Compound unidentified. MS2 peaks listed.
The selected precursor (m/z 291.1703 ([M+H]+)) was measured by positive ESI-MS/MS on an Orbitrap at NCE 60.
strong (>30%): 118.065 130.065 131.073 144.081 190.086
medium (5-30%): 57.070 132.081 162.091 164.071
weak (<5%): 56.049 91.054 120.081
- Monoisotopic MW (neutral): 290.1630
- The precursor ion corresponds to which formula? C16H23N2O3+
- Which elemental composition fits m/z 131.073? C9H9N+
- Which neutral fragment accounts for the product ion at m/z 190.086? C5H11NO
- Which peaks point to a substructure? 91.054 = benzyl/tropylium; 57.070 = butyl cation
- Which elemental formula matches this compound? C16H22N2O3
- Output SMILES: CC(C)(C)OC(=O)CN1C(=O)C(N)CCc2ccccc21
